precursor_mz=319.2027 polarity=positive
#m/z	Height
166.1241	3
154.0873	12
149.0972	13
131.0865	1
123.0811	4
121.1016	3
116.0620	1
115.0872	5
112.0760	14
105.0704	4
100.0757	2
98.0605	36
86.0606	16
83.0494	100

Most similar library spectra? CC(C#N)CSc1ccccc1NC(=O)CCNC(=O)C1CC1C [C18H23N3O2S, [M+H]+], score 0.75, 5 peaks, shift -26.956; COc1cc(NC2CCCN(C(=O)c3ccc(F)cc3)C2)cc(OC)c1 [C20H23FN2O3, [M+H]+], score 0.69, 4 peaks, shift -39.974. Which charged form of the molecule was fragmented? [M+H]+. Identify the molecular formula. C18H26N2O3. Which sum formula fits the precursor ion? C18H27N2O3+. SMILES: Cc1cc(C)cc(OCCNC(=O)CCNC(=O)C2CC2C)c1. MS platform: Bruker timsTOF Pro 2. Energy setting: 40 eV. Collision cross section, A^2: 189.1.
